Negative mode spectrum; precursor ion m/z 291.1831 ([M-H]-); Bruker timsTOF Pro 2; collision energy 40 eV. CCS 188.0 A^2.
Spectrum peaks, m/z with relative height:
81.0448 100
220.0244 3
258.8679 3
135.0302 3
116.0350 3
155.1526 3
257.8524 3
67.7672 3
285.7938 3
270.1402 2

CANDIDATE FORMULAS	C15H24N4O2 (+1.5 ppm), C12H25FN4O3 (-2.4 ppm), C10H25ClN8 (+4.5 ppm); 11 CHNOPSFCl formulas within 10 ppm
FORMULA	C15H24N4O2
SMILES	Cc1nc(C(=O)NC2CCN(C(=O)CC(C)C)CC2)c[nH]1
